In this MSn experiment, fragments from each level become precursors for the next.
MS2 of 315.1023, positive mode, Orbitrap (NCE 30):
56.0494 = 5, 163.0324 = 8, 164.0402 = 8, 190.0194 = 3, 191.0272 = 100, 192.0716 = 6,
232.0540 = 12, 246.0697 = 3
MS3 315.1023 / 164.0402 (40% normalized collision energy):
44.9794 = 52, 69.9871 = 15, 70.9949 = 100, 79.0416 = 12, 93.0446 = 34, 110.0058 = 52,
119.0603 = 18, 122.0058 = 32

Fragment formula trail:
C14H15N6OS+, minus C6H7N4O gives C8H8N2S+
1. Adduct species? [M+H]+
2. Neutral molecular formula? C14H14N6OS
3. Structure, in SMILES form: O=C(c1sc(-n2cccc2)nc1C)N1CC(n2ccnn2)C1
